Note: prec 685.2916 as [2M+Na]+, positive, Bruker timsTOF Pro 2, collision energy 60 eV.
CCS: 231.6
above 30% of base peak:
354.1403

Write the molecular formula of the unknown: C15H20F3N3O2
Report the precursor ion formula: C30H40F6N6NaO4+
